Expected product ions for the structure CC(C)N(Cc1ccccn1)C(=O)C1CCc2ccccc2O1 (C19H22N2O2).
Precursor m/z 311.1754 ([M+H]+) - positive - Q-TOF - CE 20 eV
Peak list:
109.0765  8
133.0654  24
151.1235  40
251.1186  4
269.1291  58
283.1809  7
293.1656  12
311.1761  100
